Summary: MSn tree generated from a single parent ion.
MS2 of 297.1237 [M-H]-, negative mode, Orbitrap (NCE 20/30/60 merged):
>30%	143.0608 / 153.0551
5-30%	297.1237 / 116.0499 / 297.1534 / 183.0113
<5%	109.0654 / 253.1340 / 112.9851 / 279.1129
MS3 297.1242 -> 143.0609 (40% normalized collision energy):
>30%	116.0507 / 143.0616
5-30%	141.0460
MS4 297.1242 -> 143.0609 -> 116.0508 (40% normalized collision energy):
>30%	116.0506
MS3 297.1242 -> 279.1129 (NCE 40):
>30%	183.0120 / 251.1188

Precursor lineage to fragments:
C17H17N2O3- -(C8H10O3)-> C9H7N2- -(CHN)-> C8H6N-
C17H17N2O3- -(H2O)-> C17H15N2O2-
{"formula": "C17H18N2O3", "smiles": "O=C(O)C1CCCCC1C(=O)Nc1cnc2ccccc2c1"}
